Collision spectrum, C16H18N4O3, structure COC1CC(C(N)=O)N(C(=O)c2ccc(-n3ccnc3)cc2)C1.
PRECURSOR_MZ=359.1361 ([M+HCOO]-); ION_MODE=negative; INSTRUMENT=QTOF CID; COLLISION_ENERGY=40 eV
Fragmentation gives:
mid-size peaks (5–30 %): [281.097]
big peaks (> 30 %): [186.067 [C10H8N3O-], 238.093]
Collision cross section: 195.5
